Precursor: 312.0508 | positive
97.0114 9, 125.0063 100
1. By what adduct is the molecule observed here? [M+H]+
2. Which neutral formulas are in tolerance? C11H12F3NO4S (-1.3 ppm), C10H15Cl2N3O4 (-1.4 ppm), C14H11F2NO3S (+2.4 ppm), C14H14FNO2S2 (-4.7 ppm); 70 CHNOPSFCl formulas within 10 ppm
3. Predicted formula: C14H11F2NO3S
4. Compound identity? 2-(2,5-difluorophenyl)-2-[(4-methylthiophen-3-yl)formamido]acetic acid
5. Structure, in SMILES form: Cc1cscc1C(=O)NC(C(=O)O)c1cc(F)ccc1F
6. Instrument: Bruker timsTOF Pro 2
7. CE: 40 eV
8. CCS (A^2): 164.9
